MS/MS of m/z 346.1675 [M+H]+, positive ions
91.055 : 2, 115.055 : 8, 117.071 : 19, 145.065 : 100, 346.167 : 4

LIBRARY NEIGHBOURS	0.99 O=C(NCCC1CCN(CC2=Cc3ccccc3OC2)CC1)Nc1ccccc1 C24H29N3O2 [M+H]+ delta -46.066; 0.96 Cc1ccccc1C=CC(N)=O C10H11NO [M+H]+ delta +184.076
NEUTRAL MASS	345.1590
FORMULA	C20H19N5O
SMILES	c1cc2c(cc1C(=O)N1CCn3c(nnc3-c3cccnc3)C1)CCC2
INSTRUMENT	Bruker timsTOF Pro 2
COLLISION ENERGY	40 eV
CCS	191.4
